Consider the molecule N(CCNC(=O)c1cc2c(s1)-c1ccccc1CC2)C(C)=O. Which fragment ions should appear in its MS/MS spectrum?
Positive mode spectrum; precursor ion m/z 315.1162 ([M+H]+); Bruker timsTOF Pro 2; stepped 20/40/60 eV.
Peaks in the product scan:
(85.0761 3) | (87.0554 4) | (115.0546 5) | (141.0704 36) | (152.0625 16) | (184.0346 8) | (185.0422 12) | (213.0374 100) | (215.0350 7) | (315.1166 2)
